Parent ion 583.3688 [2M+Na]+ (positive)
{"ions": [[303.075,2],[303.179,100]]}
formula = C14H24N4O2
fragments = 303.179 C14H24N4NaO2+
instrument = Bruker timsTOF Pro 2
collision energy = 40 eV
ccs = 236.7
